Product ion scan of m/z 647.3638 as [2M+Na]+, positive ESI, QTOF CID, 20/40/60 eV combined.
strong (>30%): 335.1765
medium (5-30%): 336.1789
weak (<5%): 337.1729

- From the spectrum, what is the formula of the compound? C16H28N2O2S
- Annotate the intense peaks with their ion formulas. 335.1765 C16H28N2NaO2S+
- double_bond_equivalents: 4
